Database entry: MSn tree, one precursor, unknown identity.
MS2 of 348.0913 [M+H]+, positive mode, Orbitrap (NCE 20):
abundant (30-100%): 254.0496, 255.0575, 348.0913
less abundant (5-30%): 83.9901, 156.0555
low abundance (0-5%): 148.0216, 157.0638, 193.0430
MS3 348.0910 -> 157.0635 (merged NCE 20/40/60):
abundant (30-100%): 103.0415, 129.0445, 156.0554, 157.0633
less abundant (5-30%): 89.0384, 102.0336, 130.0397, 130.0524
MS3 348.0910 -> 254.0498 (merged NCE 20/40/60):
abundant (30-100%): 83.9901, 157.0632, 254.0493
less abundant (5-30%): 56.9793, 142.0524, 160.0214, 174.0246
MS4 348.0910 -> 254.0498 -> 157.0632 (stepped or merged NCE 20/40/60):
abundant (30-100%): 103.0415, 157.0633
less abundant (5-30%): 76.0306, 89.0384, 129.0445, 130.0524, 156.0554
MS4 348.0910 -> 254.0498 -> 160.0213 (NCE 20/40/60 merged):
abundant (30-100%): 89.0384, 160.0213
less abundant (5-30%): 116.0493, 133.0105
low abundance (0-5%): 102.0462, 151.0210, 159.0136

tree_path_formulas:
C18H14N5OS+ -(C6H6O)-> C12H8N5S+
FORMULA	C18H13N5OS
SMILES	c1ccc(OCc2nnc3sc(-c4cc5ccccc5[nH]4)nn23)cc1
